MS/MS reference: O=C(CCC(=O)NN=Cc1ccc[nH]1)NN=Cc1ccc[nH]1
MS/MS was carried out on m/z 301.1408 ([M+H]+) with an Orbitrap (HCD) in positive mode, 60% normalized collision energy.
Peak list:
large, > 30 %: 93.0444 [C5H5N2+]
medium, 5–30 %: 66.0335 [C4H4N+] / 68.0491 [C4H6N+] / 100.0389 [C4H6NO2+] / 103.0539 / 120.0804 / 140.0339
small, ≤ 5 %: 55.0176 [C3H3O+] / 56.0492 [C3H6N+] / 72.0440 [C3H6NO+] / 110.0709 [C5H8N3+] / 125.0342 [C5H5N2O2+] / 192.0765 [C9H10N3O2+]
